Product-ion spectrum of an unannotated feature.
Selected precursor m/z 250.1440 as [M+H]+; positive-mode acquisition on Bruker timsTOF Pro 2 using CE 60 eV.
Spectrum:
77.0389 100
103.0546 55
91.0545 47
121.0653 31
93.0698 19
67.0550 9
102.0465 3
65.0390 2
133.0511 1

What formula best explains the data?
C14H19NO3
Annotation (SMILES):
CC(C(=O)NC1CCC(O)C1)c1cccc(O)c1
Identify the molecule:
rac-N-[(1R,3S)-3-hydroxycyclopentyl]-2-(3-hydroxyphenyl)propanamide
